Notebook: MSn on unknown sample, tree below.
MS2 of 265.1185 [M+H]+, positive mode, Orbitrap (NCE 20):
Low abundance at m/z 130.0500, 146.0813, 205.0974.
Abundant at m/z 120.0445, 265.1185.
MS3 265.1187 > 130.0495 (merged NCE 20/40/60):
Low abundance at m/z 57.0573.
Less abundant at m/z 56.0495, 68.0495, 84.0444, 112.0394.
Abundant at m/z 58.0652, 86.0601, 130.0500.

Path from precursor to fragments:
C13H17N2O4+ -(C8H9NO)-> C5H8NO3+
Formula	C13H16N2O4
Smiles	C(=O)(Cc1ccncc1)N1CCOCC1CC(=O)O
